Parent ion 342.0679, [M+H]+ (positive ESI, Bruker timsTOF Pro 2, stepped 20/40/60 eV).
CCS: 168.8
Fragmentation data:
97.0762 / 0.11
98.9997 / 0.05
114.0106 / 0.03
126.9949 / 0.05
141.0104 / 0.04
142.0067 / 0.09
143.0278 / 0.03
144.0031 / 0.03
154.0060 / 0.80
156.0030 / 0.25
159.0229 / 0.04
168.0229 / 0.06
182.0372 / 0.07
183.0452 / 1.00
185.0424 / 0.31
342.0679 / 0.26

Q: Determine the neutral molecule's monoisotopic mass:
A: 341.0601
Q: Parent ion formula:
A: C14H17ClN3O3S+
Q: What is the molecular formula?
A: C14H16ClN3O3S
Q: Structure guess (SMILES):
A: Cc1nc(S(=O)(=O)N2CC(C)Oc3c(Cl)cccc32)cn1C
